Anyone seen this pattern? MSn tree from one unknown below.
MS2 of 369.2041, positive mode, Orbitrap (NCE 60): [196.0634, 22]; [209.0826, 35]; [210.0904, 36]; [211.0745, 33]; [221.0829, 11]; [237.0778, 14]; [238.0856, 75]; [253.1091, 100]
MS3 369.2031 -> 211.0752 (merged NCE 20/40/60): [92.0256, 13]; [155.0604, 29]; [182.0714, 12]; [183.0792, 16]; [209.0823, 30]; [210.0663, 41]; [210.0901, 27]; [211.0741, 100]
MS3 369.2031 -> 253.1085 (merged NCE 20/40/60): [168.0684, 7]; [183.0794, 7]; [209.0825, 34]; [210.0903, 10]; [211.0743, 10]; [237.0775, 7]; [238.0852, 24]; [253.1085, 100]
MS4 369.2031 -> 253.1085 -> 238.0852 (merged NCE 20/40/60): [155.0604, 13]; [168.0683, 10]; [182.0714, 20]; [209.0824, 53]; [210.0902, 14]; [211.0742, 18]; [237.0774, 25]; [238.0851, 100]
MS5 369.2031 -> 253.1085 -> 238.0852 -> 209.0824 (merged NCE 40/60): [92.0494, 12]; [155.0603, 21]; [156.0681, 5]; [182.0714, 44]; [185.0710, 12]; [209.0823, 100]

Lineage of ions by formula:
C19H25N6O2+ -(C5H12N2O)-> C14H13N4O+ -(CH3)-> C13H10N4O+ -(CHO)-> C12H9N4+
Question: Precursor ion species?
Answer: [M+H]+
Question: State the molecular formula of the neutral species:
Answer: C19H24N6O2
Question: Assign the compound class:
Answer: Organoheterocyclic compounds > Pyrrolotriazines > Pyrrolo2,1-f1,2,4triazines
Question: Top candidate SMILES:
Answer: COc1cccc(Nc2ncnn3ccc(CN4CCC(N)C(O)C4)c23)c1
